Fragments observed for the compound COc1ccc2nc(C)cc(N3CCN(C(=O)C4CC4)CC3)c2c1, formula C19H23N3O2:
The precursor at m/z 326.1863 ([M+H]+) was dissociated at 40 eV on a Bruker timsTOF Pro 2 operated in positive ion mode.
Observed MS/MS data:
70.0651|21.9 <C4H8N+>
96.0810|8.3 <C6H10N+>
137.1078|8.8 <C8H13N2+>
138.0919|100.0 <C8H12NO+>
159.0681|15.3 <C10H9NO+>
189.1029|9.2 <C11H13N2O+>
200.0946|7.7 <C12H12N2O+>
201.1028|26.5 <C12H13N2O+>
215.1183|51.8 <C13H15N2O+>
258.1604|43.3 <C15H20N3O+>
326.1867|50.5 <C19H24N3O2+>
CCS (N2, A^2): 181.1
